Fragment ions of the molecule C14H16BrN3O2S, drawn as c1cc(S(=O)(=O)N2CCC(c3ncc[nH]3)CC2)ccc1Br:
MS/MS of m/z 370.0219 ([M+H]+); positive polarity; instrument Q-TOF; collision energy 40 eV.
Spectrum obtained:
69.0446(35) = C3H5N2+
82.0527(11) = C4H6N2+
82.0653(21) = C5H8N+
83.0730(11) = C5H9N+
95.0604(100) = C5H7N2+
107.0602(4) = C6H7N2+
108.0669(4) = C6H8N2+
108.0699(10)
109.0767(8) = C6H9N2+
122.0846(6) = C7H10N2+
123.0803(4)
135.0908(6) = C8H11N2+
136.0855(4) = C7H10N3+
150.1038(11) = C8H12N3+
370.0223(53) = C14H17BrN3O2S+
Ion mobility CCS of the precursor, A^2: 174.7
